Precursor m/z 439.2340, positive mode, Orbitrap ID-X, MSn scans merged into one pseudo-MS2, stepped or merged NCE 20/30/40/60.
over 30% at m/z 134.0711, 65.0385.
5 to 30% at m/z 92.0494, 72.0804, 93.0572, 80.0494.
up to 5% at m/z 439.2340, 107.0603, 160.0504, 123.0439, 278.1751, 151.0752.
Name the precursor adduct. [M+H]+
Mass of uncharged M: 438.2267
Which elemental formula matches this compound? C24H30N4O4
MS2 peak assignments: 160.0504 C8H6N3O+, 134.0711 C7H8N3+, 107.0603 C6H7N2+, 93.0572 C6H7N+, 92.0494 C6H6N+, 80.0494 C5H6N+, 72.0804 C4H10N+, 65.0385 C5H5+
Seeing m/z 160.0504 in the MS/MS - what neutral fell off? C16H25NO3
Annotation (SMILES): CCCC(NC(=O)Cc1ccc(OCC)c(OCC)c1)C(=O)Nc1nc2ccccc2[nH]1
Which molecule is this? N-(1H-1,3-BENZODIAZOL-2-YL)-2-[2-(3,4-DIETHOXYPHENYL)ACETAMIDO]PENTANAMIDE
